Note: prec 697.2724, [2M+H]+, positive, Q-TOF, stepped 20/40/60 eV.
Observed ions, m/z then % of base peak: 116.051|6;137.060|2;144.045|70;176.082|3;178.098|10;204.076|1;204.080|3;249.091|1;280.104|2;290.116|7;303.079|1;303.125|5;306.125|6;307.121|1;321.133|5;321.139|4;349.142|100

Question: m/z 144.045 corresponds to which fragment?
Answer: C9H6NO+
Question: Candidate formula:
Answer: C18H16N6O2
Question: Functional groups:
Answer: amide; methoxy; benzene ring; indole
Question: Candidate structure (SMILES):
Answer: COc1ccc(NC(=O)c2ccc3cc[nH]c3c2)cc1-n1nnnc1C
